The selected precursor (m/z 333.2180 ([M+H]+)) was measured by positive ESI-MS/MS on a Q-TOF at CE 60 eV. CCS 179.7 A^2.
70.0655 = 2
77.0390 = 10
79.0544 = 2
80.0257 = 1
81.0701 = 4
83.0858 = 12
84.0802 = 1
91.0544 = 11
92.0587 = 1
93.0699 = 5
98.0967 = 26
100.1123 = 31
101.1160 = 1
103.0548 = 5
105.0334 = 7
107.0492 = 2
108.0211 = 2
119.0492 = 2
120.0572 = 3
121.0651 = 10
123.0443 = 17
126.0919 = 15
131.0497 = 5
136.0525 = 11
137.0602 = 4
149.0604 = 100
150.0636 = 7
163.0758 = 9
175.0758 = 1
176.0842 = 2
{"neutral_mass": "332.2100", "formula": "C19H28N2O3", "fragments": "149.0604 C9H9O2+, 100.1123 C6H14N+, 98.0967 C6H12N+", "diagnostic_ions": "77.0390 = phenyl", "groups": "urea; benzene ring; piperidine", "smiles": "CC1CCCCN1C(=O)NCC(C)(C)c1ccc2c(c1)OCCO2"}
